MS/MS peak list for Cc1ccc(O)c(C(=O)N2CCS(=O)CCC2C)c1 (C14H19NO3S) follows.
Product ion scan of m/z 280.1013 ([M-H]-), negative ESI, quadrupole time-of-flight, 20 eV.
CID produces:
107.0505 | 4 C7H7O-
128.0533 | 2 C6H10NS-
150.0554 | 2 C8H8NO2-
151.0394 | 6
176.0714 | 100 C10H10NO2-
204.1033 | 38 C12H14NO2-
207.0355 | 4 C10H9NO2S-
280.1017 | 50 C14H18NO3S-
CCS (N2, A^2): 164.8
